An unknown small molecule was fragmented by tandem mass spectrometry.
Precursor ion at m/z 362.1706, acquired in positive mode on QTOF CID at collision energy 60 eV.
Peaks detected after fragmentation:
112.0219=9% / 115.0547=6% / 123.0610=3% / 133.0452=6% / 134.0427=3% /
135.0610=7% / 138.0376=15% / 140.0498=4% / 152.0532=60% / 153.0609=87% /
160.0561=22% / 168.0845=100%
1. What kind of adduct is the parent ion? [M+H]+
2. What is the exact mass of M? 361.1624
3. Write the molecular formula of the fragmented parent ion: C19H25FN3OS+
4. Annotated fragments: 168.0845 C9H14NS+, 160.0561 C10H7FN+, 153.0609 C8H11NS+, 152.0532 C8H10NS+, 138.0376 C7H8NS+
5. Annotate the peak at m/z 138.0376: C7H8NS+
6. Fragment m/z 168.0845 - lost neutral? C10H11FN2O
7. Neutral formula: C19H24FN3OS
8. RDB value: 9
9. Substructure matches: urea; benzene ring; thiazole; aryl fluoride
10. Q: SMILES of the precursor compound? CC(NC(=O)N1CCc2cc(F)ccc2C1)c1nc(C(C)(C)C)cs1
